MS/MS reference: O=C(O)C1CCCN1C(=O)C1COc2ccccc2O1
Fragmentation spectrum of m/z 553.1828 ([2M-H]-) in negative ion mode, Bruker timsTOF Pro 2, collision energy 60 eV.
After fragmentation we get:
108.0225: 8;
109.0315: 9;
114.0560: 100;
135.0461: 5
Collision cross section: 222.2
